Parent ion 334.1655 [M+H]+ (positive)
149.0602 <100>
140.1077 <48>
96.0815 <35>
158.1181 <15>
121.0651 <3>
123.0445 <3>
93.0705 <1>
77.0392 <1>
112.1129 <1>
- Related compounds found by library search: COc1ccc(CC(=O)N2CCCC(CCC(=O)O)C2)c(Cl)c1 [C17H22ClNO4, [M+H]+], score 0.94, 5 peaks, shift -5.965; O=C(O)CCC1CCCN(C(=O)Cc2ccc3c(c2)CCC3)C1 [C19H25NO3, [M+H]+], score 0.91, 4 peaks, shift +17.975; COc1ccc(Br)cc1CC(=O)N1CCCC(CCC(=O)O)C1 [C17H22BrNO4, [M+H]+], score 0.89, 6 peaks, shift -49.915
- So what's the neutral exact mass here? 333.1576
- Possible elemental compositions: C9H25FN5O5P (+1.5 ppm), C18H23NO5 (+1.8 ppm), C13H23F4NO4 (+5.7 ppm), C8H22ClF2N9O (-6.5 ppm); 37 CHNOPSFCl formulas within 10 ppm
- Candidate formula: C18H23NO5
- Can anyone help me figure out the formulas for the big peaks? 158.1181 C8H16NO2+, 149.0602 C9H9O2+, 140.1077 C8H14NO+, 121.0651 C8H9O+, 96.0815 C6H10N+
- Detected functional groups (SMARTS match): carboxylic acid; amide; benzene ring; piperidine
- Best-matching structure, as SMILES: O=C(Cc1ccc2c(c1)OCCO2)N1CCCC(CCC(=O)O)C1
- Instrument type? Bruker timsTOF Pro 2
- CE: 40 eV
- Collision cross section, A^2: 179.1
